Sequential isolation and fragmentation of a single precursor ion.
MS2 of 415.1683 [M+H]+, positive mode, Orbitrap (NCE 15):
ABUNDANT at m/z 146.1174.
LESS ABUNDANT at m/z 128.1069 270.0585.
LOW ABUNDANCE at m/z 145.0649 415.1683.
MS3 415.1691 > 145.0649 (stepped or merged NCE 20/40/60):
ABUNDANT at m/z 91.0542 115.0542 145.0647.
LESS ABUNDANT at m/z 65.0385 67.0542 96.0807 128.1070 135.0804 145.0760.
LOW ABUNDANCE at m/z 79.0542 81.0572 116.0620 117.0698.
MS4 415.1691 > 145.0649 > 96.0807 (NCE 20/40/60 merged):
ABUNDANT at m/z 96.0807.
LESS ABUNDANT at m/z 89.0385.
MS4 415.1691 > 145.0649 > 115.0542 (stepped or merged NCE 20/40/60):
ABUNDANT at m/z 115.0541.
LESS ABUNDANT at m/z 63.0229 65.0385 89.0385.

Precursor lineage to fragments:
C22H27N2O4S+ -(C12H18N2O3S)-> C10H9O+ -(CH2O)-> C9H7+
FORMULA	C22H26N2O4S
SMILES	COCC1(O)CCN(C(=O)c2ccsc2NC(=O)c2ccc3c(c2)CCC3)CC1
